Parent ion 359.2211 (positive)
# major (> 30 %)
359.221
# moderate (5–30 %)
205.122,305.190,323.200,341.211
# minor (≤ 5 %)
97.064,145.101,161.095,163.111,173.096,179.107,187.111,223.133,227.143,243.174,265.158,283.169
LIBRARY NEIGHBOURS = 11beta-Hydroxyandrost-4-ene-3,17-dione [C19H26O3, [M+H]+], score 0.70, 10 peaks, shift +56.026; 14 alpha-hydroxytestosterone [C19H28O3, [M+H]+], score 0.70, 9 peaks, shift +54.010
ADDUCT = [M+H]+
CANDIDATE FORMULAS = C16H31N4O3P (+1.2 ppm), C22H30O4 (-1.6 ppm), C13H24F2N10 (-4.3 ppm); 18 CHNOPSFCl formulas within 5 ppm
FORMULA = C22H30O4
NEUTRAL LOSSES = H2O (water) to 341.211, H4O2 (two waters) to 323.200
CLASS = Lipids and lipid-like molecules > Steroids and steroid derivatives > Androstane steroids
SMILES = CC12CCC(=O)C=C1C=CC1C2CCC2(C)C1CCC2(O)CCC(=O)O
NAME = Canrenoic acid
INSTRUMENT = Orbitrap ID-X
COLLISION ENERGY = NCE 20
